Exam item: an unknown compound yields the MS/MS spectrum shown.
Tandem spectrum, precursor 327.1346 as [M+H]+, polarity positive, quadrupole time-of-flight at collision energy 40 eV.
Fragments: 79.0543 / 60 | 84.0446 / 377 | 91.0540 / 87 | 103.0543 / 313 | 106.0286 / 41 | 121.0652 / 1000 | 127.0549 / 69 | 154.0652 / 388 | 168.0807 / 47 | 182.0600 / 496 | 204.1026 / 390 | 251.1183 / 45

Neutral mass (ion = [M+H]+): 327.1346 - 1.0073 = 326.1273 Da.
55 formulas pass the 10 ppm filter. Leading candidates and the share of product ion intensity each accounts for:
C11H18N8O2S -0.1 ppm, 85%
C18H18N2O4 +2.0 ppm, 100%
C12H19N6O3P +5.2 ppm, 100%
C16H15FN6O -5.6 ppm, 100%
C11H15FN8O3 +6.8 ppm, 100%
Fragment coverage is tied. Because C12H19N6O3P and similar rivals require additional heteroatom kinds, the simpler C18H18N2O4 is chosen (+2.0 ppm; RDBE 11).
My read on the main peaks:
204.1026 C12H14NO2+, loss of C6H5NO2
154.0652 C11H8N+, loss of C7H11NO4
121.0652 C8H9O+, loss of C10H10N2O3
103.0543 C8H7+, loss of C10H12N2O4
84.0446 C4H6NO+, loss of C14H13NO3
Solution: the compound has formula C18H18N2O4 and SMILES c1(C(=O)N2CC(C)OCC2c2ccccc2)ccc(C(=O)O)nc1.
Spatial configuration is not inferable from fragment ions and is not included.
